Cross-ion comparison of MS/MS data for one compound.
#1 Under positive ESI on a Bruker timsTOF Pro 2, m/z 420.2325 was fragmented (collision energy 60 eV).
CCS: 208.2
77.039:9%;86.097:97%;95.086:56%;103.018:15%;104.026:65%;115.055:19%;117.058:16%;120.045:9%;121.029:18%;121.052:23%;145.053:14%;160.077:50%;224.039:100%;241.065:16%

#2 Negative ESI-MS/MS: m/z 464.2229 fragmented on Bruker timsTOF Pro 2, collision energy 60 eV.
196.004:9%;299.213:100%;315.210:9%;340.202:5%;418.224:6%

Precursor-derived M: 419.2252 from 420.2325 as [M+H]+, 419.2247 from 464.2229 as [M+HCOO]-.
FORMULA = C22H33N3O3S
FRAGMENTS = from the [M+HCOO]- precursor, 299.213 C19H27N2O-
SMILES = O=S(=O)(NC1CC1)c1ccc(C(=O)NCC2(N3CCCCC3)CCCCC2)cc1
